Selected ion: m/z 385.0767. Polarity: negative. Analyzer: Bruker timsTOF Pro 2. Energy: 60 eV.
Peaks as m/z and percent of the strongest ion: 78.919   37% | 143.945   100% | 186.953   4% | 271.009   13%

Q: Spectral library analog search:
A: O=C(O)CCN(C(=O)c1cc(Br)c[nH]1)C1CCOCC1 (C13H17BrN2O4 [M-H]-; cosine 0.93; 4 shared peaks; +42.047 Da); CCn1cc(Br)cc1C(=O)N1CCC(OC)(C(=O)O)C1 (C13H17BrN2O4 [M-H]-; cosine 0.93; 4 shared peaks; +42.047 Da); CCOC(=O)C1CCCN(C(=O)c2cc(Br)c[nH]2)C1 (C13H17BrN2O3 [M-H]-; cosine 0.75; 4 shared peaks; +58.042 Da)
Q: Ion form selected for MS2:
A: [M-H]-
Q: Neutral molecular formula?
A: C16H23BrN2O4
Q: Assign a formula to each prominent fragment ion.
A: 271.009 C10H12BrN2O2-, 143.945 C4H3BrN-, 78.919 Br-
Q: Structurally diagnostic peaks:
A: 78.919 = bromide
Q: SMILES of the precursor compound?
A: CC(C)n1cc(Br)cc1C(=O)N(CCC(=O)O)CC1CCCO1
